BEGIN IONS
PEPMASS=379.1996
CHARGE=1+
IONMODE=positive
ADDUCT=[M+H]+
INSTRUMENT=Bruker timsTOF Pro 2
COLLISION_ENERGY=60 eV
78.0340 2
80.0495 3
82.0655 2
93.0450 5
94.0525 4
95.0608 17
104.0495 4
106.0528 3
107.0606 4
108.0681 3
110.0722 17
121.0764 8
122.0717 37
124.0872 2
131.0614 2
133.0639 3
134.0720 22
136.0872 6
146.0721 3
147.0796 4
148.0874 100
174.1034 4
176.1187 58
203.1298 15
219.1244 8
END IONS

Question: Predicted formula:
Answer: C19H22N8O
Question: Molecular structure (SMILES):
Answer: Cc1ccc(N2CCCC(NC(=O)Cn3nnc(-c4ccccc4)n3)C2)nn1
Question: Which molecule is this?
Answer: N-[1-(6-methylpyridazin-3-yl)piperidin-3-yl]-2-(5-phenyl-2H-1,2,3,4-tetrazol-2-yl)acetamide
